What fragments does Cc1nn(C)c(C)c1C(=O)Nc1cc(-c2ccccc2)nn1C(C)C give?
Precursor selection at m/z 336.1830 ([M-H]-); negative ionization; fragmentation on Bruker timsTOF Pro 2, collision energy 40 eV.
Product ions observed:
mz: [109.077, 158.072, 184.051, 294.137, 336.184]
relInt: [51, 131, 999, 736, 131]
